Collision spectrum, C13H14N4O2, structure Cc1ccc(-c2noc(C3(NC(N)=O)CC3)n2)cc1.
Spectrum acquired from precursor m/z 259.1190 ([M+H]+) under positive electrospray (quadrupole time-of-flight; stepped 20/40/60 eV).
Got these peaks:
**30-100%** 99.056,127.051
**5-30%** 82.030,84.045,91.056,133.077,159.056,216.113
**0-5%** 104.050,146.087,188.119,242.095
CCS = 159.7
